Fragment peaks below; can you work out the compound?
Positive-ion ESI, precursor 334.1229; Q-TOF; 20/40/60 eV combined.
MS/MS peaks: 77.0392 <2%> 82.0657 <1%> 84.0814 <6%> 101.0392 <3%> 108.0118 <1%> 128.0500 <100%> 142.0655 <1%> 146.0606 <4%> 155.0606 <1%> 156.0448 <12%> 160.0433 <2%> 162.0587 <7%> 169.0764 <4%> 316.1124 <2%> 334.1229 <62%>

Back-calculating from [M+H]+, 334.1229 - 1.0073 yields a neutral mass of 333.1156 Da.
Entry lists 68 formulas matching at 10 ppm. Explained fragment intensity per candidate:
C14H13F2N7O +2.0 ppm, 100%
C16H19N3O3S +2.7 ppm, 100%
C17H12FN7 +5.4 ppm, 99%
Fragment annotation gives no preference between C16H19N3O3S and C14H13F2N7O; C16H19N3O3S is the formula (+2.7 ppm, RDBE 9).
Major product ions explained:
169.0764 C11H9N2+, loss of C5H11NO3S
162.0587 C6H12NO2S+, loss of C10H8N2O
156.0448 C10H6NO+, loss of C6H14N2O2S
128.0500 C9H6N+, loss of C7H14N2O3S
84.0814 C5H10N+, loss of C11H10N2O3S
The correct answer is N-[(1-methanesulfonylpyrrolidin-3-yl)methyl]isoquinoline-3-carboxamide, C16H19N3O3S, SMILES CS(=O)(=O)N1CCC(CNC(=O)c2cc3ccccc3cn2)C1.
